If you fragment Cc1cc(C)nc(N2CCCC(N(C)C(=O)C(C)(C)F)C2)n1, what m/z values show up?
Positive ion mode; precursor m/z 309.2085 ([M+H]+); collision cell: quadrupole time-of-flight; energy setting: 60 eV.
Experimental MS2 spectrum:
**Major (>30%)** 107.061 [C6H7N2+] 136.087 [C7H10N3+] 162.103 [C9H12N3+]
**Moderate (5-30%)** 109.076 [C6H9N2+] 124.087 [C6H10N3+] 148.087 [C8H10N3+] 188.118 [C11H14N3+] 190.134 [C11H16N3+]
CCS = 171.1
